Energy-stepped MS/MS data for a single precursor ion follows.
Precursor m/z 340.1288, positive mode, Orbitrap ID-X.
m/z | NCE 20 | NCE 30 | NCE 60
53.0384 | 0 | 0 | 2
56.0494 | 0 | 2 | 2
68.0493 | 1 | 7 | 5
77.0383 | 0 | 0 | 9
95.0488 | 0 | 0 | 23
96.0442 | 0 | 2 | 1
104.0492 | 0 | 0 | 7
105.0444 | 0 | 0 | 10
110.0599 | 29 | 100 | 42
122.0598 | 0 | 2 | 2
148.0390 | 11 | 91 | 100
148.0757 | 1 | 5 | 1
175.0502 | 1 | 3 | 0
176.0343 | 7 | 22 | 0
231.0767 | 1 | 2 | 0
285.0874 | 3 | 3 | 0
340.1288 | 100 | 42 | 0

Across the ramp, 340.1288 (C18H18N3O4+) is the base peak at the low end and 148.0390 (C8H6NO2+) at the high end.
{"adduct": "[M+H]+", "fragments": "176.0343 C9H6NO3+; 148.0390 C8H6NO2+; 110.0599 C6H8NO+", "formula": "C18H17N3O4", "smiles": "Cc1cc(OC2CN(C(=O)Cn3c(=O)oc4ccccc43)C2)ccn1"}
